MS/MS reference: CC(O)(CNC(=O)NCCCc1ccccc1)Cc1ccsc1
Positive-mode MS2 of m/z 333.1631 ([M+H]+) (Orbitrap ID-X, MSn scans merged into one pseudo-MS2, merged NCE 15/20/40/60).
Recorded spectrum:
44.9793[8], 70.0649[12], 91.0541[28], 97.0105[100], 103.0540[7], 136.1120[12], 137.0418[62], 154.0683[42], 172.0789[22], 179.1178[11], 315.1525[99], 333.1626[14]
